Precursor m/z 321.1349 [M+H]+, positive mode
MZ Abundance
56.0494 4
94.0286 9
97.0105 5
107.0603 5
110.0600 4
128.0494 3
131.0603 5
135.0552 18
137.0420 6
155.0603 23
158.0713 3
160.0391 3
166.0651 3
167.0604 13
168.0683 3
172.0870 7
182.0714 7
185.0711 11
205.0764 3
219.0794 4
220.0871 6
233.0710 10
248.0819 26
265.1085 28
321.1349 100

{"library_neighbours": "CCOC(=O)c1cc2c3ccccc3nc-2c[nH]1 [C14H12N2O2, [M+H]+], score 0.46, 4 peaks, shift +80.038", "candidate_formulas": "C18H16N4O2 (+0.9 ppm), C11H22F2O8 (-2.0 ppm), C18H24OS2 (+2.4 ppm), C15H17FN4O3 (-2.6 ppm), C9H22ClFN4O5 (+4.2 ppm); 26 CHNOPSFCl formulas within 5 ppm", "formula": "C18H16N4O2", "fragments": "265.1085 C15H13N4O+, 248.0819 C15H10N3O+, 155.0603 C10H7N2+", "smiles": "CCC(=O)N1N=C(c2ccco2)CC1c1ccc2nccnc2c1", "instrument": "Orbitrap ID-X", "collision_energy": "NCE 20/30/60 merged"}
